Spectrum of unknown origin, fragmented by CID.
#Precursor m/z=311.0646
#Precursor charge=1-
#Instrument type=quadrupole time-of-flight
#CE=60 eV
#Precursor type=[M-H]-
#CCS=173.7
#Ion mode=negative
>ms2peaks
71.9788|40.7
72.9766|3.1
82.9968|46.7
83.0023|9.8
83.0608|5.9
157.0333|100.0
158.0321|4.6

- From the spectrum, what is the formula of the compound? C12H16N4O2S2
- Substructures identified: amide, phenol, thioether, thiophene
- Write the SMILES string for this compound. CCCn1c(O)nnc1SCC(=O)NCc1cccs1
- What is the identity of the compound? 2-[(5-hydroxy-4-propyl-4H-1,2,4-triazol-3-yl)sulfanyl]-N-[(thiophen-2-yl)methyl]acetamide
